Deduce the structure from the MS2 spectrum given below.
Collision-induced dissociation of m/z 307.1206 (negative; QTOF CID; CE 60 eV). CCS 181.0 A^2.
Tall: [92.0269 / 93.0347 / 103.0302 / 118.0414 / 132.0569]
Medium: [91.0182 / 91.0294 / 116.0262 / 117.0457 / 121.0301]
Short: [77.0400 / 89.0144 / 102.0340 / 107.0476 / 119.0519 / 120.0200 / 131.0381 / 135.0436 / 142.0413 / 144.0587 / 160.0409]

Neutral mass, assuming [M-H]-: 307.1206 + 1.0073 = 308.1279 Da.
Formula: C17H16N4O2, +1.8 ppm, RDBE 12 (one of 36 candidates at 10 ppm).
Fragments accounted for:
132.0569 C7H6N3-, loss of C10H9NO2
121.0301 C7H5O2-, loss of C10H10N4
118.0414 C6H4N3-, loss of C11H11NO2
117.0457 C7H5N2-, loss of C10H10N2O2
116.0262 C6H2N3-, loss of C11H13NO2
103.0302 C6H3N2-, loss of C11H12N2O2
93.0347 C6H5O-, loss of C11H10N4O
Q: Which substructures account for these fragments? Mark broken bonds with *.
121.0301 *C(=O)c1ccc(O)cc1
118.0414 *N(*)c1ccc(C#N)nc1
116.0262 *N(*)c1ccc(C#N)nc1
103.0302 *c1ccc(C#N)nc1
The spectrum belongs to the C17H16N4O2 compound N#Cc1ccc(N2CCN(C(=O)c3ccc(O)cc3)CC2)cn1.
